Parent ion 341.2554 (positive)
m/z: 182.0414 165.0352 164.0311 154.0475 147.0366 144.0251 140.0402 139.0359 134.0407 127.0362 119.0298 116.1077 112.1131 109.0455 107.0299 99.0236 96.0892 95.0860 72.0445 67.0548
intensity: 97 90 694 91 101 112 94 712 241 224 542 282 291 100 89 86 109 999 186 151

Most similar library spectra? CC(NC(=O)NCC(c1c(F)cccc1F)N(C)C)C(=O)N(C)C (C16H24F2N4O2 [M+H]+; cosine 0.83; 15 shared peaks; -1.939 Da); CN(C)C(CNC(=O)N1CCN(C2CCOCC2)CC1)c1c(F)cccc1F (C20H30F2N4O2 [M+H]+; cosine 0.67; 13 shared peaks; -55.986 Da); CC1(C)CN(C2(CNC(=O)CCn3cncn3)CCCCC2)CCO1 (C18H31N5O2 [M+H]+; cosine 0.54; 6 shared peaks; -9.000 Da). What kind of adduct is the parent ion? [M+H]+. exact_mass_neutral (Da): 340.2474. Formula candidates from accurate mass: C17H32N4O3 (+2.0 ppm), C11H33N8O2P (+5.0 ppm), C17H35ClF2N2 (+7.2 ppm), C15H31F3N4O (+9.2 ppm); 14 CHNOPSFCl formulas within 10 ppm. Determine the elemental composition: C17H32N4O3. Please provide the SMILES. CC1(C)CN(C2(CNC(=O)CCNC(N)=O)CCCCC2)CCO1. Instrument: Bruker timsTOF Pro 2. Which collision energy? 60 eV. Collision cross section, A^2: 181.5.
